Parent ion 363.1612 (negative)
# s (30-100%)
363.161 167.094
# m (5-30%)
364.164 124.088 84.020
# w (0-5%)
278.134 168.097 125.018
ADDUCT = [M-H]-
NEUTRAL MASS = 364.1681
FORMULA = C16H24N6O2S
GROUPS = urea; piperidine; thiazole
SMILES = Cc1nc(CC(C)C)c(NC(=O)N2CCC(n3cn[nH]c3=O)CC2)s1
INSTRUMENT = Bruker timsTOF Pro 2
COLLISION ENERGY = 20/40/60 eV combined
CCS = 192.4
